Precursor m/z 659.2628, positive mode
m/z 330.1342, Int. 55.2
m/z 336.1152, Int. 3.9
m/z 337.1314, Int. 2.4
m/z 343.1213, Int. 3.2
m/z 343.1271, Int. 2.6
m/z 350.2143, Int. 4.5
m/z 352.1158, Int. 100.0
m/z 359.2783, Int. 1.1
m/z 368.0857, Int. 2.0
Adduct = [2M+H]+
Formula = C18H19NO5
Fragments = 330.1342 C18H20NO5+
Instrument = Bruker timsTOF Pro 2
Collision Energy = 20 eV
Ccs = 235.6
